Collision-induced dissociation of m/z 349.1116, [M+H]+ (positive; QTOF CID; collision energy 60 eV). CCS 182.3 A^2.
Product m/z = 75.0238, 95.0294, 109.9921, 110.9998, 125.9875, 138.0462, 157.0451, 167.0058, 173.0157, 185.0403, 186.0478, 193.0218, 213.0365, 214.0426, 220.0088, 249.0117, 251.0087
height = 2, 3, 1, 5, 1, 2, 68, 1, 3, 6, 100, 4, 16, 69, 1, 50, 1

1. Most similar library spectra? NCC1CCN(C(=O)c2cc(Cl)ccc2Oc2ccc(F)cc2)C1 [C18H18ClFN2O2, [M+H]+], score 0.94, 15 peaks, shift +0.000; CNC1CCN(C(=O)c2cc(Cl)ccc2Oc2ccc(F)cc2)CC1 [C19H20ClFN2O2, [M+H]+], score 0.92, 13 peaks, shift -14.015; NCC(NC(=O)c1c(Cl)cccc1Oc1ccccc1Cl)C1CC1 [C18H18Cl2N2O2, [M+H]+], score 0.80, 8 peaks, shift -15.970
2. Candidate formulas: C18H18ClFN2O2 (+0.7 ppm), C16H14F6N2 (-5.2 ppm), C9H19F3N6OS2 (+8.4 ppm); 95 CHNOPSFCl formulas within 10 ppm
3. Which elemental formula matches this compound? C18H18ClFN2O2
4. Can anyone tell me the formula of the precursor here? C18H19ClFN2O2+
5. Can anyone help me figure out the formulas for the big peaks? 249.0117 C13H7ClFO2+, 213.0365 C13H6FO2+, 185.0403 C12H6FO+, 157.0451 C11H6F+, 110.9998 C6H4Cl+
6. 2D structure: C(=O)(c1cc(Cl)ccc1Oc1ccc(F)cc1)N1CCC(N)CC1
